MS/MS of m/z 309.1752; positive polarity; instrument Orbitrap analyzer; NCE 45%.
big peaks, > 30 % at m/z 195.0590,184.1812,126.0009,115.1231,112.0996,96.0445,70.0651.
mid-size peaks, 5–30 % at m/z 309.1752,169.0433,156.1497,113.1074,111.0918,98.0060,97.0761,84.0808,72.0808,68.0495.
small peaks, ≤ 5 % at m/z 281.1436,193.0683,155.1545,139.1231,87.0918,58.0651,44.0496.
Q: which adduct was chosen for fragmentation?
[M+H]+
Predicted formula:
C15H24N4OS
Q: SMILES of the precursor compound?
CCN1CCN(C2CCN(C(=O)Cc3cncs3)C2)CC1
